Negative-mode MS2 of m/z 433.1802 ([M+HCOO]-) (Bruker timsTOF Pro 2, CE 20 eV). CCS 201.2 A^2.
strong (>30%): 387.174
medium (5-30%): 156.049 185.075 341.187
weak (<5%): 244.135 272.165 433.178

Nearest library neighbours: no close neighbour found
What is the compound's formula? C21H28N2O3S
Which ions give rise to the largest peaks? 387.174 C21H27N2O3S-, 341.187 C20H25N2O3-, 185.075 C8H13N2OS-, 156.049 C7H10NOS-
Annotation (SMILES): COc1ccc2c(c1)CCCC2CC(=O)N1CSCC1C(=O)NCC1CC1
Which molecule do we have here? N-(cyclopropylmethyl)-3-[2-(6-methoxy-1,2,3,4-tetrahydronaphthalen-1-yl)acetyl]-1,3-thiazolidine-4-carboxamide
